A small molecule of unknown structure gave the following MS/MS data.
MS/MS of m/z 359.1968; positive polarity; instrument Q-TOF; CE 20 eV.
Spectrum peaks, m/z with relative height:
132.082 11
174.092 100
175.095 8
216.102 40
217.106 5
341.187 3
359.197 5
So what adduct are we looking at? [M+H]+
MONOISOTOPIC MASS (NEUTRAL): 358.1893
Looking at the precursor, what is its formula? C20H27N2O4+
Peak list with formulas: 216.102 C13H14NO2+; 174.092 C11H12NO+; 132.082 C9H10N+
Fragment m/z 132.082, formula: C9H10N+
Which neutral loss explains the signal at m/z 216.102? C7H13NO2
Write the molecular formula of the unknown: C20H26N2O4
What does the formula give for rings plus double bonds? 9
Detected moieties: carboxylic acid, amide, benzene ring
Proposed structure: CC(=O)N1CCc2ccccc2C1CC(=O)NC1(C(=O)O)CCCCC1
